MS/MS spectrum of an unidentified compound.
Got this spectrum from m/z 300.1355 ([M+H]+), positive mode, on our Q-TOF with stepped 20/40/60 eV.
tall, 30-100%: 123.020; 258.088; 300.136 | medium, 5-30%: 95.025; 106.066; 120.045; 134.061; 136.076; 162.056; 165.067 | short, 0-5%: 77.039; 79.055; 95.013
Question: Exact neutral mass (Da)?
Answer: 299.1270
Question: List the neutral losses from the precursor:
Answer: C3H6 (propene) to 258.088
Question: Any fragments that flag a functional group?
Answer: 77.039 = phenyl
Question: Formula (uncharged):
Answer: C16H17N3O3
Question: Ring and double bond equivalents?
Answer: 10
Question: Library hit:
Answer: 6-(3,4-dihydro-2H-1,4-benzoxazine-4-carbonyl)-2-propyl-2,3-dihydropyridazin-3-one
Question: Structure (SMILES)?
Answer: CCCn1nc(C(=O)N2CCOc3ccccc32)ccc1=O
